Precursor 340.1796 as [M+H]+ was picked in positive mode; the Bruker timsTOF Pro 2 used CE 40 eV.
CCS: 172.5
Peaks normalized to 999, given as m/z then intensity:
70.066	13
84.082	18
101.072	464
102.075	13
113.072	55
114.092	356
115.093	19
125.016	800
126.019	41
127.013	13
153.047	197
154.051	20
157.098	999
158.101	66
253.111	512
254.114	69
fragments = 253.111 C13H18ClN2O+, 157.098 C7H13N2O2+, 125.016 C7H6Cl+
neutral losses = C4H9NO (morpholine) to 253.111
formula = C17H26ClN3O2
smiles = CC(Cc1ccc(Cl)cc1)N(C)C(=O)NCCN1CCOCC1
